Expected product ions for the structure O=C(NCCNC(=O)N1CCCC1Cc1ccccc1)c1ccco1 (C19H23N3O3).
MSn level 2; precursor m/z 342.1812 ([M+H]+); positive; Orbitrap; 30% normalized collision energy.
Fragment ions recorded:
**strong [30-100%]** 95.0128 [C5H3O2+], 162.1279 [C11H16N+], 188.1073 [C12H14NO+]
**medium [5-30%]** 137.0711 [C7H9N2O+], 181.0611 [C8H9N2O3+]
**weak [0-5%]** 91.0543 [C7H7+], 138.0551 [C7H8NO2+], 145.1014 [C11H13+], 170.0968 [C12H12N+]
